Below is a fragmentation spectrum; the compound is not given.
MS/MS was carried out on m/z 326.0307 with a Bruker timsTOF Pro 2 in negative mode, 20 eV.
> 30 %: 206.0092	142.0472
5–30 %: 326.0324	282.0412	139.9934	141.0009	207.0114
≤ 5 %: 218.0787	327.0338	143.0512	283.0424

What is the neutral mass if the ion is [M-H]-? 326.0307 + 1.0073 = 327.0380 Da.
Q: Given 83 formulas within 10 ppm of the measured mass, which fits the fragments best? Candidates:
C14H11F2NO4S +0.9 ppm, 97%
C11H12F3NO5S -2.6 ppm, 97%
C8H15FN5O2PS2 -2.8 ppm, 97%
Candidates C14H11F2NO4S and C11H12F3NO5S explain the spectrum equally; C14H11F2NO4S is correct (+0.9 ppm, RDBE 9).
Taking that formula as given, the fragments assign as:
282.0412 C13H10F2NO2S-, loss of carbon dioxide (CO2)
206.0092 C7H6F2NO2S-, loss of C7H4O2
142.0472 C7H6F2N-, loss of C7H4O4S
139.9934 C6H4O2S-, loss of C8H6F2NO2
Substructures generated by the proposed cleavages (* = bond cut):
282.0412 *c1cccc(S(=O)(=O)N(C)c2ccc(F)c(F)c2)c1
206.0092 *S(=O)(=O)N(C)c1ccc(F)c(F)c1
142.0472 *N(C)c1ccc(F)c(F)c1
139.9934 *c1cccc(S(*)(=O)=O)c1
Answer: C14H11F2NO4S, c1cc(N(C)S(=O)(=O)c2cccc(C(=O)O)c2)cc(F)c1F
